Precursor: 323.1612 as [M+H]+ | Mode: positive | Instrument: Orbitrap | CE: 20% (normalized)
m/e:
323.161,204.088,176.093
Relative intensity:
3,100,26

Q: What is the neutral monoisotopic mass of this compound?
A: 322.1542
Q: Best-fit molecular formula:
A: C17H18N6O
Q: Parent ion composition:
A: C17H19N6O+
Q: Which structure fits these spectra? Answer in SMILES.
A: CCn1cnc2c(NCC(=O)N3CCc4ccccc43)ncnc21
